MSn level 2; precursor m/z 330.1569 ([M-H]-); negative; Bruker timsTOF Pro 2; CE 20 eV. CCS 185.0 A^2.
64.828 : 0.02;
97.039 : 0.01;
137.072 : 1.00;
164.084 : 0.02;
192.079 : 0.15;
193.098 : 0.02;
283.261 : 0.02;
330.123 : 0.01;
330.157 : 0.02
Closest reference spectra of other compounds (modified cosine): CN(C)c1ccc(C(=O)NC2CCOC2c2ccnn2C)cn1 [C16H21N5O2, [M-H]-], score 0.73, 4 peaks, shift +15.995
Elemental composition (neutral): C16H21N5O3
What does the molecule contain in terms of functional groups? urea, pyridine, pyrrolidine
What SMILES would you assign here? Cc1conc1NC(=O)N1CCC(Oc2cccnc2N(C)C)C1
Identity: 3-{[2-(dimethylamino)pyridin-3-yl]oxy}-N-(4-methyl-1,2-oxazol-3-yl)pyrrolidine-1-carboxamide
